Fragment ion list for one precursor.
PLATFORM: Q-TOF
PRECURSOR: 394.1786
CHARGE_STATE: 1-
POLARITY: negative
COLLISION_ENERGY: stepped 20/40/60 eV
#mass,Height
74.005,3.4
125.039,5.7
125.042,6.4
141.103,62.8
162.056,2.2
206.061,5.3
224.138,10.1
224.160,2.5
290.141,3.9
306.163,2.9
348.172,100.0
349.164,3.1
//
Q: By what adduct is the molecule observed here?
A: [M+HCOO]-
Q: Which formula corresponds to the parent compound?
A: C18H24FN3O3
Q: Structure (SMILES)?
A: C1CN(CC(=O)N2CCCC(NC(C)=O)C2)Cc2c(F)cccc2O1
Q: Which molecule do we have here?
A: N-{1-[2-(6-fluoro-2,3,4,5-tetrahydro-1,4-benzoxazepin-4-yl)acetyl]piperidin-3-yl}acetamide
